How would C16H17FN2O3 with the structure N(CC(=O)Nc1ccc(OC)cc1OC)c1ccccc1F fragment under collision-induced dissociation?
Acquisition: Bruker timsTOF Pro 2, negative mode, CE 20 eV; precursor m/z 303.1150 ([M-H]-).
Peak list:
303.115	100	C16H16FN2O3-
288.092	89	C15H13FN2O3-
164.036	85	C8H6NO3-
283.109	32	C16H15N2O3-
223.088	16	C14H11N2O-
268.085	15	C15H12N2O3-
253.099	8	C15H13N2O2-
255.114	7	C15H15N2O2-
137.049	7	C7H7NO2-
149.012	6
208.065	5
122.025	5
239.083	4	C14H11N2O2-
273.068	4	C14H10FN2O3-
251.084	4
152.072	4
236.059	4	C14H8N2O2-
253.065	3
148.040	3	C8H6NO2-
Collision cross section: 174.4
